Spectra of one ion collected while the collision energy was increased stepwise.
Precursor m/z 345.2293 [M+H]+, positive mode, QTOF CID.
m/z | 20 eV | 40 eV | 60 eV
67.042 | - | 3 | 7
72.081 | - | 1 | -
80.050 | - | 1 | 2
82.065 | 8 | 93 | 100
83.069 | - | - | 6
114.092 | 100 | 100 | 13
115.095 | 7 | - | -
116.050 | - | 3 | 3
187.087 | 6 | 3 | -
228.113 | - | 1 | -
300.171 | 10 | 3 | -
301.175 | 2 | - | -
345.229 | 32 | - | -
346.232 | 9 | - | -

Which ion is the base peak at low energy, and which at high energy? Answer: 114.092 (C6H12NO+) and 82.065 (C5H8N+), respectively.
1. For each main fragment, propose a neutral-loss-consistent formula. 114.092 C6H12NO+; 82.065 C5H8N+
2. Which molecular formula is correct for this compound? C19H28N4O2
3. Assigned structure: COC1CC(C(=O)N(CCN(C)C)Cc2cccc(C#N)c2)N(C)C1
